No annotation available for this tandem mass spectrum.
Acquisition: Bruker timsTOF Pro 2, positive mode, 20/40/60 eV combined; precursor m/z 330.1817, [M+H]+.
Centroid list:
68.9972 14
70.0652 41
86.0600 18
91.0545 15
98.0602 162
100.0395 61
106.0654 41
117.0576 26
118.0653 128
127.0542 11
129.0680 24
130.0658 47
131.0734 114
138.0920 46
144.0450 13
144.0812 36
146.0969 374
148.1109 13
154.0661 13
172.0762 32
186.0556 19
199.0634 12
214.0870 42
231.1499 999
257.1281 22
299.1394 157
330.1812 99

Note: [M+H]+ assumed; M = 330.1817 - 1.0073 = 329.1744 Da.
Candidate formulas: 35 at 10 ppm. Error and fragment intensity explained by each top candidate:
C9H25FN7O3P +1.1 ppm, 87%
C18H23N3O3 +1.5 ppm, 97%
C13H24ClN7O +4.1 ppm, 89%
C12H24N7O2P +4.6 ppm, 96%
C11H20FN9O2 +6.1 ppm, 89%
Fragment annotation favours C18H23N3O3, with a +1.5 ppm error and RDBE of 9.
Observed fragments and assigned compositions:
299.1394 C17H19N2O3+, loss of methylamine (CH5N)
231.1499 C14H19N2O+, loss of C4H5NO2
146.0969 C10H12N+, loss of C8H12N2O3
138.0920 C8H12NO+, loss of C10H12N2O2
131.0734 C9H9N+, loss of C9H15N2O3
130.0658 C9H8N+, loss of C9H16N2O3
118.0653 C8H8N+, loss of C10H16N2O3
100.0395 C4H6NO2+, loss of C14H18N2O
98.0602 C5H8NO+, loss of C13H16N2O2
Proposed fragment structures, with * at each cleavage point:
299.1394 *C(=O)CC(=O)N1CC(CCN2CCCC2=O)c2ccccc21
231.1499 *N1CC(CCN2CCCC2=O)c2ccccc21
146.0969 *CCC1CN(*)c2ccccc21
138.0920 *CC(*)CCN1CCCC1=O
ID: CNC(=O)CC(=O)N1CC(CCN2CCCC2=O)c2ccccc21  FORMULA: C18H23N3O3
